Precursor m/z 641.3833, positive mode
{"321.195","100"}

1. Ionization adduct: [2M+H]+
2. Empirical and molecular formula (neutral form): C21H24N2O
3. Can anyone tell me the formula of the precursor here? C42H49N4O2+
4. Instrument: Bruker timsTOF Pro 2
5. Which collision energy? 20 eV
6. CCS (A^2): 274.6
